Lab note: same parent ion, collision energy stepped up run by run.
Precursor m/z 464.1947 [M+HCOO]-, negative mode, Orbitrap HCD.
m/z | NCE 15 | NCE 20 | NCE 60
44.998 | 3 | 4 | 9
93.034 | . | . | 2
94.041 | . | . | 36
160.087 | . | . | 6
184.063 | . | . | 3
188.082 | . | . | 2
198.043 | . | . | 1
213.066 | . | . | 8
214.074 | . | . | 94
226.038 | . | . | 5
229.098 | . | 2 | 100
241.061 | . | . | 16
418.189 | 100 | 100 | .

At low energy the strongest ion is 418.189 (C23H24N5O3-), but at high energy 229.098 (C13H13N2O2-) outgrows it.
fragments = 418.189 C23H24N5O3-; 241.061 C13H9N2O3-; 229.098 C13H13N2O2-; 94.041 C4H4N3-
formula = C23H25N5O3
smiles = n1ccnc(N2CCC(C(=O)Nc3cccc(-c4cc(OC)cc(OC)c4)n3)CC2)c1
